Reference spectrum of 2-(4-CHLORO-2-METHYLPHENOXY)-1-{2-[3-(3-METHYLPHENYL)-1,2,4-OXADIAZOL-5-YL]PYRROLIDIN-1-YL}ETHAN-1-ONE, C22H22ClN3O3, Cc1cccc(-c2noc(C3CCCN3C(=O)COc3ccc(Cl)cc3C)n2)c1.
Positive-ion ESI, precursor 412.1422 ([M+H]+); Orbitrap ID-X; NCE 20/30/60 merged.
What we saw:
peaks = [(70.0649,23),(83.0727,17),(91.0539,4),(125.0151,14),(127.0307,11),(143.0258,3),(145.0760,2),(153.0214,7),(155.0258,59),(224.0837,60),(252.0786,100),(412.1417,5)]
